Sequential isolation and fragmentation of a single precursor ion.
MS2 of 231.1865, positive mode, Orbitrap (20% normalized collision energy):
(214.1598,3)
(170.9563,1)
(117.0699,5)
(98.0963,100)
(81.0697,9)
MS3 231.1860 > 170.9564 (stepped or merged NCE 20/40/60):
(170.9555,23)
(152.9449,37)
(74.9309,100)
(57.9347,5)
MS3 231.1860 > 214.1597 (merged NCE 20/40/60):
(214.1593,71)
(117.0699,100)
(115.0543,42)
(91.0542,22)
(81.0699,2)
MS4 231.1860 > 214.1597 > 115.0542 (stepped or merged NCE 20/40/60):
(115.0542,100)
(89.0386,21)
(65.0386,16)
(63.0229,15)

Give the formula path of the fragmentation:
C15H23N2+ -(H3N)-> C15H20N+ -(C6H13N)-> C9H7+
Determine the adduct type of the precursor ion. [M+H]+
Molecular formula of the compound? C15H22N2
Compound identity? Iadademstat
Putative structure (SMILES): NC1CCC(NC2CC2c2ccccc2)CC1
